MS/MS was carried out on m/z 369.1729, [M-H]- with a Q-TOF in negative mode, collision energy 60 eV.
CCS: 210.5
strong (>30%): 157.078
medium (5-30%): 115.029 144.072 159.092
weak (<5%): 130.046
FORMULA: C23H22N4O
SMILES: Cc1cccc2[nH]c(CCC(=O)NCc3ccc(-c4ccncc4)cc3)nc12
NAME: 3-(4-methyl-1H-1,3-benzodiazol-2-yl)-N-{[4-(pyridin-4-yl)phenyl]methyl}propanamide
